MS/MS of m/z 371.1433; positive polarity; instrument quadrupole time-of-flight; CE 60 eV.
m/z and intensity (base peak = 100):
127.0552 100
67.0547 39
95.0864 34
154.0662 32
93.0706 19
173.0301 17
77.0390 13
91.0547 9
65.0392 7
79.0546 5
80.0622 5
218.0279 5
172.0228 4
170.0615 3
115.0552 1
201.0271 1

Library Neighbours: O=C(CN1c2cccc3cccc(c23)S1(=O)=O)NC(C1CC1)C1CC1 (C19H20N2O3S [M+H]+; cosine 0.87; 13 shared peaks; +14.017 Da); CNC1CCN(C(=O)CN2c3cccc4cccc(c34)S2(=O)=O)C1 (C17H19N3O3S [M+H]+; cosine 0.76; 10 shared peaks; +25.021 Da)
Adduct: [M+H]+
Candidate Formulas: C16H25ClF2O5 (+0.4 ppm), C20H22N2O3S (+2.5 ppm), C17H26ClF3OS (+4.1 ppm), C11H21F2N6O4P (+8.2 ppm), C16H24ClN4O2P (+9.4 ppm); 102 CHNOPSFCl formulas within 10 ppm
Formula: C20H22N2O3S
Fragments: 154.0662 C11H8N+, 127.0552 C10H7+, 95.0864 C7H11+, 93.0706 C7H9+, 67.0547 C5H7+
Diagnostic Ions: 77.0390 = phenyl
Smiles: CN(C(=O)CN1c2cccc3cccc(c23)S1(=O)=O)C(C1CC1)C1CC1
